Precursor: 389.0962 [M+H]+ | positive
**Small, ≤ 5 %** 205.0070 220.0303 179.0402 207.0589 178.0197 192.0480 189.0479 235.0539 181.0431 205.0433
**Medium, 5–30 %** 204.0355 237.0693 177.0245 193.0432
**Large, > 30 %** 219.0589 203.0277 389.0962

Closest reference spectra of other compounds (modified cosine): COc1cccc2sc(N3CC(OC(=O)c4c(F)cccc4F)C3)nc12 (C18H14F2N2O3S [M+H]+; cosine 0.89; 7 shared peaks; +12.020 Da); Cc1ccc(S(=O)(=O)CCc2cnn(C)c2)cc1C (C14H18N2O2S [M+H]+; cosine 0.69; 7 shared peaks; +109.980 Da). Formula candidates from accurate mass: C11H21FN4O6S2 (+0.7 ppm), C19H17FN2O4S (-1.0 ppm), C12H21ClN2O10 (+1.2 ppm), C19H14F2N2O5 (+4.8 ppm); 95 CHNOPSFCl formulas within 5 ppm. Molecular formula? C19H17FN2O4S. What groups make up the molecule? ester, methoxy, benzene ring, thiazole, aryl fluoride. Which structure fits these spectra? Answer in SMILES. COc1cccc2sc(N3CC(OC(=O)COc4ccc(F)cc4)C3)nc12. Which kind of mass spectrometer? Orbitrap ID-X. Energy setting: merged NCE 20/30/60.
